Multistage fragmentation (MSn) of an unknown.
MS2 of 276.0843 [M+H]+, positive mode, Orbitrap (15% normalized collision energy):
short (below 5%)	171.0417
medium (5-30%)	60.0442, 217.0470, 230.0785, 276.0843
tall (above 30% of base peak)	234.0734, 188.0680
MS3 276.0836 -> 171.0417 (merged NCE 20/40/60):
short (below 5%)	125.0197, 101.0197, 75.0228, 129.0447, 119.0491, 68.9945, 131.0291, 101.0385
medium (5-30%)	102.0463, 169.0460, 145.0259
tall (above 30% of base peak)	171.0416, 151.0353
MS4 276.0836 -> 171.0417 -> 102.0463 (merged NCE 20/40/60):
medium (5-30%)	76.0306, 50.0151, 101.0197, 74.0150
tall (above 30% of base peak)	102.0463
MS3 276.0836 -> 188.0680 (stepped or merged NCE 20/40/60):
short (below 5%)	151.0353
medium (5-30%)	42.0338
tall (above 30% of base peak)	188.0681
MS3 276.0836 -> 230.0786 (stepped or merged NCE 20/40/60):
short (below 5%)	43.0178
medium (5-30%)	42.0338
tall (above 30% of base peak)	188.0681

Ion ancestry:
C12H13F3NO3+ -(C3H7NO3)-> C9H6F3+ -(CF3)-> C8H6+
C12H13F3NO3+ -(C3H4O3)-> C9H9F3N+
C12H13F3NO3+ -(CH2O2)-> C11H11F3NO+
Formula: C12H12F3NO3
Smiles: CC(=O)NC(C)(C(=O)O)c1cccc(C(F)(F)F)c1
